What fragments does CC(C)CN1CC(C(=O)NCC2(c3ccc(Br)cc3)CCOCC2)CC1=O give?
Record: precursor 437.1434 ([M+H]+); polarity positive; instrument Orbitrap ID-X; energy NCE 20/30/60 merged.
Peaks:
WEAK (≤ 5 %): 100.039 / 128.062 / 141.070 / 156.093 / 185.128 / 235.012 / 352.054. MEDIUM (5–30 %): 57.070 / 84.044 / 168.965 / 437.143. STRONG (> 30 %): 86.096.
